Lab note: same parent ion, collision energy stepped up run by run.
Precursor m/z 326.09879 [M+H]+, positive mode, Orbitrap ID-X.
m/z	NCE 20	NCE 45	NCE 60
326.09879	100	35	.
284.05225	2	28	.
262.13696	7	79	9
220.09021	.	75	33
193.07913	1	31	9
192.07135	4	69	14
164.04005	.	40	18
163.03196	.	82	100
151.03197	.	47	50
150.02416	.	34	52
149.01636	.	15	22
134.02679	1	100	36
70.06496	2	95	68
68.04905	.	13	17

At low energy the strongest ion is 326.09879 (C14H20N3O2S2+), but at high energy 163.03196 (C8H7N2S+) outgrows it.
fragments	284.05225 C11H14N3O2S2+, 193.07913 C10H13N2S+, 192.07135 C10H12N2S+, 164.04005 C8H8N2S+, 163.03196 C8H7N2S+, 151.03197 C7H7N2S+, 150.02416 C7H6N2S+, 149.01636 C7H5N2S+
formula	C14H19N3O2S2
smiles	CCCn1nccc1-c1csc(S(=O)(=O)N2CCCC2)c1
name	1-PROPYL-5-[5-(PYRROLIDINE-1-SULFONYL)THIOPHEN-3-YL]-1H-PYRAZOLE
